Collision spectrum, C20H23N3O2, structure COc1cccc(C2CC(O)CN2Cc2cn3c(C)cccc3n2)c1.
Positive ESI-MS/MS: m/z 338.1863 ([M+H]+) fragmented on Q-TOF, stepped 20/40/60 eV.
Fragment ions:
S, above 30% of base peak: 145.077	338.187. M, 5-30%: 92.050	117.046	119.061. W, below 5%: 204.114	320.176.
Collision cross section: 181.0
